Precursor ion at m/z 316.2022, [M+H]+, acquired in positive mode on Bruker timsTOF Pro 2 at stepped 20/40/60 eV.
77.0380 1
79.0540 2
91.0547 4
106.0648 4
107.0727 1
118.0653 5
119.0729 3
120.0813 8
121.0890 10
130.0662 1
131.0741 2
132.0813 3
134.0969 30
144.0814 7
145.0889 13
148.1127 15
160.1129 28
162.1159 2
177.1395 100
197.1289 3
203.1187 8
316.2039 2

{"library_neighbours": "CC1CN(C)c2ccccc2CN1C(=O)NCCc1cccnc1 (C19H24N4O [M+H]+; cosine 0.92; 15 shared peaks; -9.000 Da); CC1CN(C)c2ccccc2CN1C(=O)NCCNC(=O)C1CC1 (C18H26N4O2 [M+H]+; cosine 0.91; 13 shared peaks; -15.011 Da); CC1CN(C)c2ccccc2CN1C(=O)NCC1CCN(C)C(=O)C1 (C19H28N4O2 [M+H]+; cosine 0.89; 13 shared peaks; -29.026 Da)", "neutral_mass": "315.1947", "formula": "C18H25N3O2", "precursor_ion": "C18H26N3O2+", "fragments": "177.1395 C11H17N2+, 160.1129 C11H14N+, 148.1127 C10H14N+, 145.0889 C10H11N+, 134.0969 C9H12N+", "diagnostic_ions": "91.0547 = benzyl/tropylium", "smiles": "CC1CN(C)c2ccccc2CN1C(=O)NC1CC2CCC1O2"}
